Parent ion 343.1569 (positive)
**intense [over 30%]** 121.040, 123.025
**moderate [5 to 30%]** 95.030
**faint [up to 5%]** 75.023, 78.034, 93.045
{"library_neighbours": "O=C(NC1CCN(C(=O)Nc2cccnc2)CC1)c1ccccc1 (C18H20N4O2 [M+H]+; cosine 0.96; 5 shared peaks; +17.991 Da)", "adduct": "[M+H]+", "candidate_formulas": "C18H19FN4O2 (+1.2 ppm), C14H28Cl2N2O3 (+5.6 ppm), C12H24ClFN4O4 (+7.6 ppm), C11H24FN4O5P (+8.2 ppm); 53 CHNOPSFCl formulas within 10 ppm", "formula": "C18H19FN4O2", "smiles": "O=C(Nc1ccncc1)N1CCCN(C(=O)c2ccc(F)cc2)CC1", "name": "4-(4-fluorobenzoyl)-N-(pyridin-4-yl)-1,4-diazepane-1-carboxamide", "instrument": "Bruker timsTOF Pro 2", "collision_energy": "60 eV", "ccs": "180.1"}
